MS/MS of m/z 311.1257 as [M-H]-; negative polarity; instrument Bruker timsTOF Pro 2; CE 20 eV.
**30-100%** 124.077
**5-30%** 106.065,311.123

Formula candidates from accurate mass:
C15H16N6O2 (-1.6 ppm), C12H25O7P (-2.6 ppm), C14H23ClF2O3 (+8.3 ppm); 39 CHNOPSFCl formulas within 10 ppm
Which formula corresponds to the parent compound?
C15H16N6O2
What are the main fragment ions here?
124.077 C7H10NO-, 106.065 C7H8N-
SMILES:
CC(c1ccco1)N(C)C(=O)Nc1cnn(-c2ncccn2)c1
